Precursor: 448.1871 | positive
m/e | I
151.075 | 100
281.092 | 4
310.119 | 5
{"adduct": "[M+H]+", "formula": "C25H25N3O5", "smiles": "CCN1C(=O)c2cc(NC(=O)NCc3ccc(OC)c(OC)c3)ccc2Oc2ccccc21", "instrument": "Orbitrap ID-X", "collision_energy": "NCE 20"}
